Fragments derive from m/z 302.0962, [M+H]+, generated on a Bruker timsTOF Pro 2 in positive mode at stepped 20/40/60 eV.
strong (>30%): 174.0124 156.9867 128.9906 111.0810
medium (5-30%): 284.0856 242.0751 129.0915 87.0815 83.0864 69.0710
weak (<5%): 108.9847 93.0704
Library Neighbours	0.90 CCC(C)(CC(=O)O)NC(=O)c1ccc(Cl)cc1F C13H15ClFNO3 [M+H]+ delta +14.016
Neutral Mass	301.0881
Candidate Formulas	C10H18F3N3S2 (-1.7 ppm), C14H17ClFNO3 (+2.7 ppm), C20H12FNO (-4.5 ppm), C12H14ClF2N5 (-5.5 ppm), C15H12FN3O3 (+8.8 ppm); 45 CHNOPSFCl formulas within 10 ppm
Formula	C14H17ClFNO3
Fragments	174.0124 C7H6ClFNO+, 156.9867 C7H3ClFO+, 111.0810 C7H11O+
Smiles	CC(C)C(C)(CC(=O)O)NC(=O)c1ccc(Cl)c(F)c1
